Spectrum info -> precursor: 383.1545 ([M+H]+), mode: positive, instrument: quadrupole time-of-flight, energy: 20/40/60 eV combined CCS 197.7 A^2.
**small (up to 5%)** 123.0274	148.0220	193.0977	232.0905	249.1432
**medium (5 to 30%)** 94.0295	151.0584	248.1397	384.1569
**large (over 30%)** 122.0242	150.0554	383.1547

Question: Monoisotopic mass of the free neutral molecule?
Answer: 382.1463
Question: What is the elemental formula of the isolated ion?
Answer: C20H23N4O2S+
Question: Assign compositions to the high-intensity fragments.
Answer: 248.1397 C13H18N3O2+; 150.0554 C8H8NO2+; 148.0220 C8H6NS+; 122.0242 C6H4NO2+; 94.0295 C5H4NO+
Question: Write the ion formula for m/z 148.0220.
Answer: C8H6NS+
Question: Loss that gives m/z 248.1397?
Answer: C7H5NS
Question: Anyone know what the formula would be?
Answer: C20H22N4O2S
Question: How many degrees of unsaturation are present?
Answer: 12
Question: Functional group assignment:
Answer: amide; tertiary amine; benzene ring; pyridine; piperazine; thiazole
Question: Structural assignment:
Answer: c1ccc2sc(CN3CCN(C(=O)c4ccc(OCC)nc4)CC3)nc2c1
